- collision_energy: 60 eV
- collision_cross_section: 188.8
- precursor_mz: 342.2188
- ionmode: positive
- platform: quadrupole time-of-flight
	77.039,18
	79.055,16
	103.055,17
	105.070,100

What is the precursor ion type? [M+H]+
Neutral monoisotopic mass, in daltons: 341.2103
Interpret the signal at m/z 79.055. C6H7+
What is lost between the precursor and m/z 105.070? C12H19N3O2
Which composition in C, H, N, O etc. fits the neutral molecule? C20H27N3O2
Predicted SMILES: Cc1ccccc1CN1CCC(NC(=O)c2cc(C(C)C)on2)CC1
Name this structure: N-{1-[(2-methylphenyl)methyl]piperidin-4-yl}-5-(propan-2-yl)-1,2-oxazole-3-carboxamide
